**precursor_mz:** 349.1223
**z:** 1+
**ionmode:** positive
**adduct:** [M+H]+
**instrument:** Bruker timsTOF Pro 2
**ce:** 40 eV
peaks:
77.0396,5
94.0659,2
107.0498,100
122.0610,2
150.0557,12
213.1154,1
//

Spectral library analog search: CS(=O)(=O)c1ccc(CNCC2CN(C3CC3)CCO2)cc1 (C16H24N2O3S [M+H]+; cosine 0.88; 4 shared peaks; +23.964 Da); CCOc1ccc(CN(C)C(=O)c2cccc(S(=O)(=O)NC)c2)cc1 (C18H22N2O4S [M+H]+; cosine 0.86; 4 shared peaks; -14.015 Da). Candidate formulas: C10H17F5N6S (-1.5 ppm), C17H20N2O4S (+1.9 ppm), C15H25O5PS (-2.9 ppm), C11H21N6O3PS (+4.8 ppm), C14H18F2N2O6 (+5.0 ppm); 91 CHNOPSFCl formulas within 10 ppm. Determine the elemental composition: C17H20N2O4S. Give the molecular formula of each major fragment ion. 150.0557 C8H8NO2+; 107.0498 C7H7O+; 77.0396 C6H5+. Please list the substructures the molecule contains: amide; sulfone; benzene ring. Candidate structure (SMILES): CCS(=O)(=O)c1ccc(CNC(=O)c2coc(CC3CC3)n2)cc1.
